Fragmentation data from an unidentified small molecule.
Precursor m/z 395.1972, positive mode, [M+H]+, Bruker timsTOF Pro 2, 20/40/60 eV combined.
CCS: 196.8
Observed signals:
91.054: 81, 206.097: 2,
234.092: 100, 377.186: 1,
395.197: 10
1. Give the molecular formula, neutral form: C23H26N2O4
2. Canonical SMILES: c12ccccc1n(Cc1ccccc1)cc2C(=O)NC1COCCC1(O)COC
